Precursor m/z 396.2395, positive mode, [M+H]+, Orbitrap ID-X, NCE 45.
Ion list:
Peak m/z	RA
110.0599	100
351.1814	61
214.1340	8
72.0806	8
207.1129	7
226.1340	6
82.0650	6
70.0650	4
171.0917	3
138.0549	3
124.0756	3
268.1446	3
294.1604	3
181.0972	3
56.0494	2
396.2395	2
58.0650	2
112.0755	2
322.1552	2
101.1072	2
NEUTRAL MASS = 395.2321
DIAGNOSTIC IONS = 70.0650 = pyrrolinium (proline/pyrrolidine immonium)
FORMULA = C22H29N5O2
GROUPS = amide; lactam; tertiary amine; aniline nitrogen; benzene ring; pyridine; piperazine
SMILES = CN(C)CCN1CC(C(=O)N2CCN(c3ccnc4ccccc34)CC2)CC1=O
